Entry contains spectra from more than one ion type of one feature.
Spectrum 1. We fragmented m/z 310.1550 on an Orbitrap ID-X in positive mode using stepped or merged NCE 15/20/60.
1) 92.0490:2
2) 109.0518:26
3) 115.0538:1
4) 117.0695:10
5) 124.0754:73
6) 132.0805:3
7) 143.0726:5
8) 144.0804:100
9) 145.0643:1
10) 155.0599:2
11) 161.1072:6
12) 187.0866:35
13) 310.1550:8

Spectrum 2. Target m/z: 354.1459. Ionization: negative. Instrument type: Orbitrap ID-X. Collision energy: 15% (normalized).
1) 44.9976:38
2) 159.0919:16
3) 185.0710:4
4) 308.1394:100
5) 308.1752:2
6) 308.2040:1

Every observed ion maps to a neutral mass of 309.1477 from 310.1550 as [M+H]+, 309.1477 from 354.1459 as [M+HCOO]-.
- Formula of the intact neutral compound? C18H19N3O2
- Exercise: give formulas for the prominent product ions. from the [M+H]+ precursor, 187.0866 C11H11N2O+; 161.1072 C10H13N2+; 144.0804 C10H10N+; 124.0754 C7H10NO+; 109.0518 C6H7NO+
- Give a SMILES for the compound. COc1ccccc1NC(=O)NCCc1c[nH]c2ccccc12
